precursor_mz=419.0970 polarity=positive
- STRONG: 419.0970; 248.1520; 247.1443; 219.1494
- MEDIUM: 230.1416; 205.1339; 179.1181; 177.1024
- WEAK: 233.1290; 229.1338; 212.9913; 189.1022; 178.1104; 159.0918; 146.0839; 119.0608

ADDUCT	[M+H]+
NEUTRAL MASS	418.0892
FORMULA	C20H23BrN2O3
FRAGMENTS	248.1520 C14H20N2O2+; 247.1443 C14H19N2O2+; 219.1494 C13H19N2O+
SMILES	CC(C)(Oc1ccc(Br)cc1)C(=O)Nc1ccccc1N1CCOCC1
INSTRUMENT	Orbitrap ID-X
COLLISION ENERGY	NCE 20
